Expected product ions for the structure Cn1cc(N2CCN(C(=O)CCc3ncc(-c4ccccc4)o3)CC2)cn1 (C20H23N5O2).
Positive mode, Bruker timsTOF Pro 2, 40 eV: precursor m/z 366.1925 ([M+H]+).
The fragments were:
major: 103.0548, 158.0605 [C10H8NO+], 200.0710 [C12H10NO2+] | moderate: 167.1296 [C8H15N4+], 172.0760 [C11H10NO+] | minor: 117.0704
